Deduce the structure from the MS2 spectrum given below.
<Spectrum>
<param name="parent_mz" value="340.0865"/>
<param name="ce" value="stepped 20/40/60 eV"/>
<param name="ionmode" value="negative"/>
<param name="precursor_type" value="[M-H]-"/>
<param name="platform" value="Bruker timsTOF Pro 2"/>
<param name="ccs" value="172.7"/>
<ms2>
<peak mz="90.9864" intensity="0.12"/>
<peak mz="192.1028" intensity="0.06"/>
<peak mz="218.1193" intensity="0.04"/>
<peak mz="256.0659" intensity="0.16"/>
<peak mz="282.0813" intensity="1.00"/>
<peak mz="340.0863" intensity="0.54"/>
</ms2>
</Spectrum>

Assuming [M-H]-, subtracting the adduct gives 340.0865 + 1.0073 = 341.0938 Da for the neutral.
The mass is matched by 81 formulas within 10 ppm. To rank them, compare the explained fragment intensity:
C14H17FN3O4P -0.9 ppm, 100%
C11H15F4N5OS +1.3 ppm, 100%
C15H19NO6S +1.4 ppm, 100%
C12H20FNO7S -2.0 ppm, 100%
C16H15N5O2S -2.5 ppm, 100%
Fragment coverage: C15H19NO6S equals C16H15N5O2S. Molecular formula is C15H19NO6S (+1.4 ppm, RDBE 7).
Major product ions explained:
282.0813 C13H16NO4S-, loss of C2H2O2
256.0659 C11H14NO4S-, loss of C4H4O2
218.1193 C13H16NO2-, loss of C2H2O4S
192.1028 C11H14NO2-, loss of C4H4O4S
90.9864 C2H3O2S-, loss of C13H15NO4
The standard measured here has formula C15H19NO6S and structure CC1CN(C(=O)c2cccc(OCC(=O)O)c2)CCS(=O)(=O)C1.
